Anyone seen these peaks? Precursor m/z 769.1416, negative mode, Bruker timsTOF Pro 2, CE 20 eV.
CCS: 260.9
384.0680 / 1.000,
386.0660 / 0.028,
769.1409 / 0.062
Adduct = [2M-H]-
Formula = C17H20ClNO5S
Precursor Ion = C34H39Cl2N2O10S2-
